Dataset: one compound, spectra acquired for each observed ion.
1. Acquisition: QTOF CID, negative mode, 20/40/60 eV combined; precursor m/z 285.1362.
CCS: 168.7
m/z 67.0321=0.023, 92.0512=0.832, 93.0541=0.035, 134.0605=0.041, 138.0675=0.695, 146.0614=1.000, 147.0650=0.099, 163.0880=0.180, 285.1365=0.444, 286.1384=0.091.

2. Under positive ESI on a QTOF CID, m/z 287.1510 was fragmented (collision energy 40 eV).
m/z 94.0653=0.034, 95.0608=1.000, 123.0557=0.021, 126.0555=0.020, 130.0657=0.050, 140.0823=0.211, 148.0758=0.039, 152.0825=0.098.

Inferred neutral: 286.1435 from 285.1362 as [M-H]-, 286.1437 from 287.1510 as [M+H]+
Molecular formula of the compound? C15H18N4O2. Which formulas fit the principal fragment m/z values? from the [M-H]- precursor, 163.0880 C9H11N2O-; 146.0614 C9H8NO-; 138.0675 C6H8N3O-; 134.0605 C8H8NO-; 92.0512 C6H6N-. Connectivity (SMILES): c1cccc(NC(=O)CCNC(=O)C(C)n2cccn2)c1.
